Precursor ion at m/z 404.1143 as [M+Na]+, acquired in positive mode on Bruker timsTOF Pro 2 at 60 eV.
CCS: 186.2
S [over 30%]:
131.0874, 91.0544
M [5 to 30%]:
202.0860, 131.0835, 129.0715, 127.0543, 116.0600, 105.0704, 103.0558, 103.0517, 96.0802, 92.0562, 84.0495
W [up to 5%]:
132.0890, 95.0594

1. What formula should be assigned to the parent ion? C21H20ClN3NaO2+
2. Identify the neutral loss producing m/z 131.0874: C11H9ClN3NaO2
3. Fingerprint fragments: 91.0544 = benzyl/tropylium
4. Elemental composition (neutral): C21H20ClN3O2
5. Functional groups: amide; benzene ring; aryl chloride
6. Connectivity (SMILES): O=C(CCc1nc(-c2ccc(Cl)cc2)no1)N1CCC1Cc1ccccc1
